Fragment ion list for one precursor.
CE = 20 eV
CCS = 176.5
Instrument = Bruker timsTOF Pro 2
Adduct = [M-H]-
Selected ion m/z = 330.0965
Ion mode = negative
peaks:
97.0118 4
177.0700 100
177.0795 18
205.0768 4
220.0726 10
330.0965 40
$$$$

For [M-H]- the neutral molecule weighs 330.0965 + 1.0073 = 331.1038.
Mass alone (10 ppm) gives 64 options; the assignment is C13H21N3O3S2, error +4.1 ppm, RDBE 5.
Observed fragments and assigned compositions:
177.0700 C6H13N2O2S-, loss of C7H7NOS
97.0118 C5H5S-, loss of C8H15N3O3S
Which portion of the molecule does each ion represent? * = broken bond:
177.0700 *NC1CCCN(S(C)(=O)=O)C1
97.0118 *c1sccc1C
Everything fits Cc1ccsc1CNC(=O)NC1CCCN(S(C)(=O)=O)C1, a C13H21N3O3S2 molecule.
